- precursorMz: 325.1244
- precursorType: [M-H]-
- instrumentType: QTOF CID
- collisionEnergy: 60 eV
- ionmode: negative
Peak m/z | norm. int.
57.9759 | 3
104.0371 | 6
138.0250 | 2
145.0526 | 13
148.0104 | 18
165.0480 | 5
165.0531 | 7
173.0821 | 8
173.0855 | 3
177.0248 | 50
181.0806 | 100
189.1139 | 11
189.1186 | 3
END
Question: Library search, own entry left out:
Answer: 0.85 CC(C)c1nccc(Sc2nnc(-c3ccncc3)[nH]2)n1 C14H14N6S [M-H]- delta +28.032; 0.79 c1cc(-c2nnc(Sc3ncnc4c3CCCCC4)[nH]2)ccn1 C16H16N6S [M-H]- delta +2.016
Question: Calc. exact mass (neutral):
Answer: 326.1314
Question: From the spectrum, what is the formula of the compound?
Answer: C16H18N6S
Question: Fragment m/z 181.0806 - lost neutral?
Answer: C7H4N4
Question: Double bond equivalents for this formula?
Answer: 11
Question: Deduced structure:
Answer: Cc1cc(Sc2nnc(-c3ccncc3)[nH]2)nc(C(C)(C)C)n1
